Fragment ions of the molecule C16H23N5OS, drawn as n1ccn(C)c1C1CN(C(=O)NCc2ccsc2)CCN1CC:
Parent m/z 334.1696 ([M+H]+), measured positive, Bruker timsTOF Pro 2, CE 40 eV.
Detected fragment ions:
mass: 252.1174; i: 0.05 | mass: 209.1112; i: 0.03 | mass: 207.0955; i: 0.06 | mass: 180.0722; i: 0.03 | mass: 155.1058; i: 1.00 | mass: 113.1081; i: 0.50 | mass: 112.1001; i: 0.29 | mass: 111.0924; i: 0.19 | mass: 99.0921; i: 0.03 | mass: 97.0767; i: 0.08 | mass: 97.0112; i: 0.16 | mass: 84.0816; i: 0.06 | mass: 83.0610; i: 0.31
CCS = 174.9
